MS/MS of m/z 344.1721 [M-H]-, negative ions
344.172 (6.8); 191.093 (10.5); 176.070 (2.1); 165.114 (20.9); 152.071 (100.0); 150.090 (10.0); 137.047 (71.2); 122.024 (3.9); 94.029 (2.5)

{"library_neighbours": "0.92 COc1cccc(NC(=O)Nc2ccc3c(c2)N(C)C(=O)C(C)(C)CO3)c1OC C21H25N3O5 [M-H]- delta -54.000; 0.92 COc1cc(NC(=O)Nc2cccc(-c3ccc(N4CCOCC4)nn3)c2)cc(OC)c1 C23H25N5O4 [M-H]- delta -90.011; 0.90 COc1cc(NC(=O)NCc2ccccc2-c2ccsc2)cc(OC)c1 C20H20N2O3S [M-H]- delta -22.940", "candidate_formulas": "C11H24N9O2P (+0.9 ppm), C16H27NO7 (+1.8 ppm), C17H23N5O3 (-2.1 ppm), C9H25ClFN9O2 (-2.9 ppm), C11H29Cl2N7O (-4.9 ppm); 20 CHNOPSFCl formulas within 5 ppm", "formula": "C17H23N5O3", "smiles": "COc1cc(NC(=O)Nc2c(C)nc(N(C)C)nc2C)cc(OC)c1", "instrument": "Orbitrap ID-X", "collision_energy": "NCE 15/20/60 merged"}
